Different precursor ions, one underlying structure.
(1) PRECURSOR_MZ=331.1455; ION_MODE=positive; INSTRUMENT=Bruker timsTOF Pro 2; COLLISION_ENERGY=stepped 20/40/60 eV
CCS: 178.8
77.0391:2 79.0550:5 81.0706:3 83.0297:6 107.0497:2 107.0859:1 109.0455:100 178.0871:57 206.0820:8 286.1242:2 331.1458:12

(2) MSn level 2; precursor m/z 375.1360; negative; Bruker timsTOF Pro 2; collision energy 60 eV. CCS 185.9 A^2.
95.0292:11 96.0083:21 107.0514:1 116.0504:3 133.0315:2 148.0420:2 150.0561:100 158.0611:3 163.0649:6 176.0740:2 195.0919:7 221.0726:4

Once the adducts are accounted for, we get 330.1382 from 331.1455 as [M+H]+, 330.1378 from 375.1360 as [M+HCOO]-.
Question: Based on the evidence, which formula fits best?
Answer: C18H19FN2O3
Question: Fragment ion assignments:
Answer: from the [M+H]+ precursor, 206.0820 C11H12NO3+; 109.0455 C7H6F+; 81.0706 C6H9+
Question: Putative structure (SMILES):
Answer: CC(C(=O)NCc1ccc(F)cc1)N1C(=O)C2CC=CCC2C1=O
